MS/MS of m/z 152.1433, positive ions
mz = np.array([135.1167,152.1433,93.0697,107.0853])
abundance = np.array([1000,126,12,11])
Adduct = [M+H]+
Formula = C10H17N
Neutral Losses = H3N (ammonia) to 135.1167
Class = Amines
Smiles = NC12CC3CC(CC(C3)C1)C2
Name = amantadine
Instrument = Orbitrap ID-X
Collision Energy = NCE 30%
